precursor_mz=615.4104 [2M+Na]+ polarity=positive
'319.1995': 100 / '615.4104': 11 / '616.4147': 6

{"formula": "C16H28N2O3", "fragments": "319.1995 C16H28N2NaO3+", "instrument": "Bruker timsTOF Pro 2", "collision_energy": "20 eV", "ccs": "250.9"}
